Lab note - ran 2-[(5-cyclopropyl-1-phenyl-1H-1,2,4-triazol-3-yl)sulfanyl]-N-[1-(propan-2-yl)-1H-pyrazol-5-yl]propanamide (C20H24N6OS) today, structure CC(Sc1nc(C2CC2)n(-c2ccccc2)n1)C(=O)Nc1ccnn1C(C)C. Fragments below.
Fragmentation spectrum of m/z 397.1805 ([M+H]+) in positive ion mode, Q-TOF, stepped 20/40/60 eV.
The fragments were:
397.181 Th / 34 [C20H25N6OS+]
355.135 Th / 6 [C17H19N6OS+]
272.087 Th / 100 [C14H14N3OS+]
244.091 Th / 56 [C13H14N3S+]
218.076 Th / 7 [C11H12N3S+]
212.087 Th / 4
210.104 Th / 5
186.104 Th / 9 [C11H12N3+]
177.049 Th / 2
170.040 Th / 5
152.119 Th / 3 [C8H14N3+]
138.067 Th / 6 [C6H8N3O+]
126.104 Th / 4 [C6H12N3+]
110.072 Th / 16 [C5H8N3+]
84.057 Th / 4 [C3H6N3+]
Ion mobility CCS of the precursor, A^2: 199.0
